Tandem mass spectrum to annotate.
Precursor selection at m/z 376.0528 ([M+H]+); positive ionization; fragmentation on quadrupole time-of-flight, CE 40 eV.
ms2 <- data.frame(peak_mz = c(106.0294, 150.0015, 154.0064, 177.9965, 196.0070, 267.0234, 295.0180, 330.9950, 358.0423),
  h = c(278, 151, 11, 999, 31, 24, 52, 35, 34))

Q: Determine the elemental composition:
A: C17H14ClN3O3S
Q: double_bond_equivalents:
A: 12
Q: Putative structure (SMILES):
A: CN(C)C(=O)c1ccc(Cl)c(NC(=O)c2csc(-c3ccco3)n2)c1
